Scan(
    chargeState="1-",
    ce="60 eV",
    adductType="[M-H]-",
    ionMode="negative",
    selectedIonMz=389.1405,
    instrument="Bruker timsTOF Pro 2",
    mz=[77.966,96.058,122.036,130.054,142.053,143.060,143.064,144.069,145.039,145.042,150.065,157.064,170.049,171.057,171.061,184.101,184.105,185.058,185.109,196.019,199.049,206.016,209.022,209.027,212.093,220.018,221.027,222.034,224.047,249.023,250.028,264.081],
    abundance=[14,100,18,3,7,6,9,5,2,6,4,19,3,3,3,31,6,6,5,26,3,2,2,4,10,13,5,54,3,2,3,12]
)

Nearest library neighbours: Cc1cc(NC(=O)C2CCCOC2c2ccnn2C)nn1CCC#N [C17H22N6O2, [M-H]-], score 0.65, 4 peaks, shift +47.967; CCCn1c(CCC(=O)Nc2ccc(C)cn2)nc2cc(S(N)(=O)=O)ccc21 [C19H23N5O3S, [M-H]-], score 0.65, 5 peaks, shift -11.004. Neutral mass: 390.1474. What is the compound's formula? C17H22N6O3S. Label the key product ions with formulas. 222.034 C9H8N3O2S-, 122.036 C5H4N3O-, 96.058 C4H6N3-. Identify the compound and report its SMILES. CCCn1c(CCC(=O)Nc2cc(C)n[nH]2)nc2cc(S(N)(=O)=O)ccc21. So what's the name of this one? N-(3-methyl-1H-pyrazol-5-yl)-3-(1-propyl-5-sulfamoyl-1H-1,3-benzodiazol-2-yl)propanamide.
